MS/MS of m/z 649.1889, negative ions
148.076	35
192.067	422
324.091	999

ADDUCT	[2M-H]-
FORMULA	C15H19NO5S
PRECURSOR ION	C30H37N2O10S2-
FRAGMENTS	324.091 C15H18NO5S-, 192.067 C10H10NO3-, 148.076 C9H10NO-
SMILES	CC1(NC(=O)CCc2ccc(C(=O)O)cc2)CCS(=O)(=O)C1
INSTRUMENT	Bruker timsTOF Pro 2
COLLISION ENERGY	40 eV
CCS	243.6
